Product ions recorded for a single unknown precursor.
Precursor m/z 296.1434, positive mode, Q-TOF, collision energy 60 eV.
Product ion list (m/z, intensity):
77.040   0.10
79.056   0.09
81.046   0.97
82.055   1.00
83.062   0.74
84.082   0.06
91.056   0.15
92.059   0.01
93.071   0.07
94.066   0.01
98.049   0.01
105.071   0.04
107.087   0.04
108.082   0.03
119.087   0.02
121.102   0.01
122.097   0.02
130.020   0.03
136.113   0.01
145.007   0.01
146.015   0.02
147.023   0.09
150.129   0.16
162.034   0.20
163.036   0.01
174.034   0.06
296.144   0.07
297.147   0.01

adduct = [M+H]+
formula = C14H21N3O2S
smiles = Cn1cnc(S(=O)(=O)N2CC3C4CCC(C4)C3(C)C2)c1
